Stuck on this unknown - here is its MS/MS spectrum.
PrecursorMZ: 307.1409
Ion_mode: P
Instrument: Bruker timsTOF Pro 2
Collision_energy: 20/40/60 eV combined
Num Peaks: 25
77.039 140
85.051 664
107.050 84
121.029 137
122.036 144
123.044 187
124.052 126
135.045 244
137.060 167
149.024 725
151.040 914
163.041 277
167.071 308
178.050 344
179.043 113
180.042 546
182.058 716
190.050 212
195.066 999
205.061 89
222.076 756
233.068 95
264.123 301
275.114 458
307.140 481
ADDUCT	[M+H]+
PRECURSOR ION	C14H19N4O4+
FRAGMENTS	195.066 C10H11O4+, 151.040 C8H7O3+, 149.024 C8H5O3+
DIAGNOSTIC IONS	135.045 = methylenedioxybenzyl or methoxybenzoyl, 77.039 = phenyl
FORMULA	C14H18N4O4
GROUPS	ester; methoxy; benzene ring
SMILES	CCCn1nnnc1COc1ccc(C(=O)OC)cc1OC
